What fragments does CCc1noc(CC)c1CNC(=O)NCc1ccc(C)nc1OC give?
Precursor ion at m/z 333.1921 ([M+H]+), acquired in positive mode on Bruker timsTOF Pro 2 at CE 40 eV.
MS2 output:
77.039;4[C6H5+]  79.054;6  82.065;3[C5H8N+]  92.050;2[C6H6N+]  106.065;93[C7H8N+]  108.081;18[C7H10N+]  110.060;11[C6H8NO+]  110.097;3[C7H12N+]  122.060;7[C7H8NO+]  124.076;11[C7H10NO+]  126.092;11[C7H12NO+]  136.076;100[C8H10NO+]  138.092;4[C8H12NO+]  153.103;2[C8H13N2O+]  179.082;43[C9H11N2O2+]  181.098;6[C9H13N2O2+]  195.113;3[C10H15N2O2+].
Collision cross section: 171.3
